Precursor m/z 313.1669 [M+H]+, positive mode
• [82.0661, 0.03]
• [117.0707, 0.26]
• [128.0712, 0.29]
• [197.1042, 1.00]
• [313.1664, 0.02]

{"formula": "C17H20N4O2", "smiles": "O=C(O)C1CC(NC2CCc3ccccc32)C(n2ccnn2)C1", "instrument": "Bruker timsTOF Pro 2", "collision_energy": "20 eV", "ccs": "169.8"}
